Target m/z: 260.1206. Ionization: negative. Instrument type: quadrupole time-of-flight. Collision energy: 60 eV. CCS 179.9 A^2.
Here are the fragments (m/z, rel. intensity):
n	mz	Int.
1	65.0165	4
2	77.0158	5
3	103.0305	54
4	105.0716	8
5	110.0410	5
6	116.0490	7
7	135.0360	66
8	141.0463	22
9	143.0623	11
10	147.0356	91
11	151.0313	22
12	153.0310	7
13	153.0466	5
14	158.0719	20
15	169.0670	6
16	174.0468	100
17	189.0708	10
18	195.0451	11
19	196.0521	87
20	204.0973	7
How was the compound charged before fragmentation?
[M-H]-
Which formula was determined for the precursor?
C14H15FN3O-
Give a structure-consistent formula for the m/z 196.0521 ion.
C11H6N3O-
Formula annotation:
C14H16FN3O
Translate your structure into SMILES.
CCC(=O)Nc1ccc(-n2nc(C)cc2C)c(F)c1
